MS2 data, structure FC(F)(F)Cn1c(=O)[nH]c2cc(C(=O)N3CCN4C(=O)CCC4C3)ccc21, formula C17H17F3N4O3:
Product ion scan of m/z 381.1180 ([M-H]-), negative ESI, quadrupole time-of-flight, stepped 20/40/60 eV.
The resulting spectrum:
127.030 26% = C8H3N2-
283.121 26%
313.111 79%
341.106 8% = C17H14FN4O3-
361.112 100% = C17H15F2N4O3-
381.118 86% = C17H16F3N4O3-
CCS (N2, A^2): 190.0
